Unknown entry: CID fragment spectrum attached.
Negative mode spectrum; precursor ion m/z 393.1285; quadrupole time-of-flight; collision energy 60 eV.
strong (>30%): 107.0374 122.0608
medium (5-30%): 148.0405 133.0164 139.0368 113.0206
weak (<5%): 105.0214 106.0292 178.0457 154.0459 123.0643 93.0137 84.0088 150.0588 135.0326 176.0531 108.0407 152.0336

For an [M+HCOO]- ion, the uncharged species has mass 393.1285 - 44.9982 = 348.1303 Da.
Q: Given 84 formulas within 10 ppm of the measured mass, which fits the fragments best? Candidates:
C10H17FN8O5 -0.9 ppm, 100%
C15H19F3N2O4 +1.7 ppm, 100%
C16H15F3N6 -2.1 ppm, 100%
C18H18F2N2O3 +5.0 ppm, 100%
No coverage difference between C18H18F2N2O3 and C16H15F3N6 was observed; formula = C18H18F2N2O3 (+5.0 ppm, RDBE 10).
Main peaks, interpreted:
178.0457 C10H6F2N-, loss of C9H13NO5
148.0405 C8H6NO2-, loss of C11H13F2NO3
139.0368 C8H5F2-, loss of C11H14N2O5
122.0608 C7H8NO-, loss of C12H11F2NO4
107.0374 C6H5NO-, loss of C13H14F2NO4
106.0292 C6H4NO-, loss of C13H15F2NO4
Parts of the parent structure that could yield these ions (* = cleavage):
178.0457 *C1CC(c2ccc(F)c(F)c2)N(*)C1
148.0405 *C(=O)Cc1ccc(OC)cn1
139.0368 *CC(*)c1ccc(F)c(F)c1
122.0608 *Cc1ccc(OC)cn1
Taken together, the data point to COc1ccc(CC(=O)N2CC(O)CC2c2ccc(F)c(F)c2)nc1 (C18H18F2N2O3).
